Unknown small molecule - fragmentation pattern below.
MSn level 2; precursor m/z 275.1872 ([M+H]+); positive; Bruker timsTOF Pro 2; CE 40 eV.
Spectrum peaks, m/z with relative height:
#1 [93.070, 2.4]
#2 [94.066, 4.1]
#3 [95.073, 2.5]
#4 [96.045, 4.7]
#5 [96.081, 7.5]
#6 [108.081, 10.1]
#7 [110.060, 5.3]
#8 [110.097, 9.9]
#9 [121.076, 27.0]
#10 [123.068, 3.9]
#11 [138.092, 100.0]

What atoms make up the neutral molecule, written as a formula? C15H22N4O. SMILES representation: Cc1nc(C(C)C)oc1CN1CCCC1c1ccn[nH]1. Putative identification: 4-methyl-2-(propan-2-yl)-5-{[2-(1H-pyrazol-5-yl)pyrrolidin-1-yl]methyl}-1,3-oxazole.
